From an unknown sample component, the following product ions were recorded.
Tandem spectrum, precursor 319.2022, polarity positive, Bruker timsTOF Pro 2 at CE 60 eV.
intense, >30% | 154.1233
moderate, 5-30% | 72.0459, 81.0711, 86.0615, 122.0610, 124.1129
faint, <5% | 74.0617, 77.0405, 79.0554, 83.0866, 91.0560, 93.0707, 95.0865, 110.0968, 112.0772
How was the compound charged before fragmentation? [M+H]+
From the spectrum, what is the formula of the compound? C18H26N2O3
Suggested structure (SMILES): N(C(=O)CCN1CCOC2CCCCC21)c1ccc(OC)cc1
